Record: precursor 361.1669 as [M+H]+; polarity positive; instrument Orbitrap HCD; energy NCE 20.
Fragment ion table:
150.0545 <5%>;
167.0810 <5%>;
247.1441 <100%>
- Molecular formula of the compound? C18H21FN4O3
- Give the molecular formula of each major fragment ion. 247.1441 C14H19N2O2+; 167.0810 C8H11N2O2+; 150.0545 C8H8NO2+
- Determine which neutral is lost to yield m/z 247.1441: C4H3FN2O
- Putative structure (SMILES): CCOc1ccc(C(=O)NC2CCC(Oc3ncc(F)cn3)CC2)cn1
